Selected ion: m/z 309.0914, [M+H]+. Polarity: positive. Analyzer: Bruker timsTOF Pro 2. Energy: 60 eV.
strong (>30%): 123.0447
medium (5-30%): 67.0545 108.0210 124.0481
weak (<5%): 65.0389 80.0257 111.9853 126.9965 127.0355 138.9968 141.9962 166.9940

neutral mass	308.0831
formula	C14H16N2O4S
fragments	123.0447 C7H7O2+, 108.0210 C6H4O2+, 67.0545 C5H7+
groups	ester, amide, furan, thiazole
smiles	CCOC(=O)c1csc(CNC(=O)c2ccc(CC)o2)n1
